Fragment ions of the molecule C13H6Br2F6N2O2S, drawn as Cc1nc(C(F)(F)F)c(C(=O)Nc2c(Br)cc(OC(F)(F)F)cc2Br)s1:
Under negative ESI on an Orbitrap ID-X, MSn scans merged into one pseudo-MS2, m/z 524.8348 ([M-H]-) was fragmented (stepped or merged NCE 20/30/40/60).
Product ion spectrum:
strong (>30%): 78.919 [Br-] 124.968 165.994 [C5H3F3NS-]
medium (5-30%): 357.832 [C8HBr2F3NO2-] 524.833 [C13H5Br2F6N2O2S-]
weak (<5%): 291.841 [C7HBr2FNO-]
